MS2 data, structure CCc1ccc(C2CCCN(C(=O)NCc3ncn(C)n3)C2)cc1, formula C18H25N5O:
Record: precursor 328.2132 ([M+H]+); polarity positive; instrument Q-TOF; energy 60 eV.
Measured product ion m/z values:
70.065 (9), 91.055 (57), 96.056 (32), 104.062 (12), 105.070 (10), 115.054 (11), 117.070 (52), 119.086 (100), 129.070 (15), 145.102 (11), 169.089 (9), 198.127 (10)
Collision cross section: 181.1
